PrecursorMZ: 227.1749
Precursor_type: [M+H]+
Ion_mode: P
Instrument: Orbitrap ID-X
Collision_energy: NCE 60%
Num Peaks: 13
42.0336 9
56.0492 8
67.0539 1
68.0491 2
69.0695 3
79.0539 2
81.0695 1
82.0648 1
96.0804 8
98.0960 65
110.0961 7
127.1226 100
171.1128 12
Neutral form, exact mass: 226.1681. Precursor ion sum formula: C12H23N2O2+. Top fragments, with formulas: 171.1128 C8H15N2O2+, 127.1226 C7H15N2+, 110.0961 C7H12N+, 98.0960 C6H12N+, 96.0804 C6H10N+, 56.0492 C3H6N+, 42.0336 C2H4N+. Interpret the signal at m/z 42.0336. C2H4N+. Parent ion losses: C4H8 (butene) to 171.1128; C5H8O2 (C5H8O2 (Boc group as isobutene + CO2)) to 127.1226. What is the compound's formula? C12H22N2O2. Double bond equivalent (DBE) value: 3. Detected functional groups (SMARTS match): secondary amine; carbamate; piperidine. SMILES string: CC(C)(C)OC(=O)N1CC2(CCNCC2)C1.
